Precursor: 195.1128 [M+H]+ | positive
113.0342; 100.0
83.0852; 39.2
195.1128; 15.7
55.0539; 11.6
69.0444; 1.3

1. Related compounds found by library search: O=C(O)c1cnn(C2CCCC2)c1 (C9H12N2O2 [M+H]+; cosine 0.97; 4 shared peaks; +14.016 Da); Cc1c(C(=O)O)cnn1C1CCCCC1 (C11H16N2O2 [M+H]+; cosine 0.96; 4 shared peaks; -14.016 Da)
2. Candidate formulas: C10H14N2O2 (0.0 ppm), C5H15ClN6 (+4.4 ppm)
3. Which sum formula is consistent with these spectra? C10H14N2O2
4. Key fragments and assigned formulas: 113.0342 C4H5N2O2+; 83.0852 C6H11+; 55.0539 C4H7+
5. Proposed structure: O=C(O)c1cnn(C2CCCCC2)c1
6. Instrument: Orbitrap ID-X
7. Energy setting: 20% (normalized)
